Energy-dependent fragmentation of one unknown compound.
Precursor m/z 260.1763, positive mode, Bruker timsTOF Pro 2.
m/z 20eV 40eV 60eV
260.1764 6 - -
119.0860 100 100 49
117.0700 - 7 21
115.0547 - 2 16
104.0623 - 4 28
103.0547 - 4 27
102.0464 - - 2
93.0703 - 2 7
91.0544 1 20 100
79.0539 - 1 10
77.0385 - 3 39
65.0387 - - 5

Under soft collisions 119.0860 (C9H11+) leads; under hard collisions 91.0544 (C7H7+) leads.
- Ion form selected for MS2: [M+H]+
- Product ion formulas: 119.0860 C9H11+, 117.0700 C9H9+, 115.0547 C9H7+, 104.0623 C8H8+, 103.0547 C8H7+, 91.0544 C7H7+, 77.0385 C6H5+
- Formula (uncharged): C15H21N3O
- SMILES: CCCCc1nnc(NCc2c(C)cccc2C)o1
- Which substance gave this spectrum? 5-butyl-N-[(2,6-dimethylphenyl)methyl]-1,3,4-oxadiazol-2-amine
